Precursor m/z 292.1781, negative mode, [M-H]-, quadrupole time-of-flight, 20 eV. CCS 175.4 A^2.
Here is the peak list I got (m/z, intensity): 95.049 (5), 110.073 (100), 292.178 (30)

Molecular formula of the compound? C14H23N5O2. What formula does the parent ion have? C14H22N5O2-. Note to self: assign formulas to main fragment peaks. 110.073 C5H8N3-; 95.049 C6H7O-. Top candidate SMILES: Cc1cc(NC(=O)NCCN2CCCCCC2=O)n(C)n1.
